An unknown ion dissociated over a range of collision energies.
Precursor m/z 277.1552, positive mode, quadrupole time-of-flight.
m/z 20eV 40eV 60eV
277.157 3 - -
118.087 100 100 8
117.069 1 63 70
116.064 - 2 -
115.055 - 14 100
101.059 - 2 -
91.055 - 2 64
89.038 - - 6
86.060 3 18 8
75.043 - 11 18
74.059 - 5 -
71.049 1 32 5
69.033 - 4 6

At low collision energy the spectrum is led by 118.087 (C5H12NO2+); at high energy, 115.055 (C9H7+) takes over.
adduct: [M+H]+
formula: C15H20N2O3
smiles: C1c2ccccc2CC1NC(=O)NC1COCC1OC
